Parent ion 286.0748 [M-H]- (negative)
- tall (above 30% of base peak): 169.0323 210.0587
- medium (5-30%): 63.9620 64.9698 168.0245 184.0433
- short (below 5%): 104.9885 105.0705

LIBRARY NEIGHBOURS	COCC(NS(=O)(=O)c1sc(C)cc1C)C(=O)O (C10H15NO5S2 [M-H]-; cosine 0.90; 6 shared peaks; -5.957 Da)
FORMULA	C12H17NO5S
FRAGMENTS	210.0587 C10H12NO2S-; 184.0433 C8H10NO2S-; 169.0323 C8H9O2S-; 168.0245 C8H8O2S-; 105.0705 C8H9-; 64.9698 HO2S-; 63.9620 O2S-
SMILES	COCC(NS(=O)(=O)c1ccc(C)cc1C)C(=O)O
INSTRUMENT	Orbitrap ID-X
COLLISION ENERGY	NCE 30
